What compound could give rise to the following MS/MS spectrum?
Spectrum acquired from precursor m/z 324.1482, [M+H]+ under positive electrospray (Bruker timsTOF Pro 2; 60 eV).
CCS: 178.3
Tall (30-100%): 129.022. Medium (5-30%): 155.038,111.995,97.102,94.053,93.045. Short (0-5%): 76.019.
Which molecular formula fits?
C16H22ClN3O2
Which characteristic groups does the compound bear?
amide, pyridine, aryl chloride
Which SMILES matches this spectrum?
CC(NC(=O)CC1CCCCC1)C(=O)Nc1ncccc1Cl
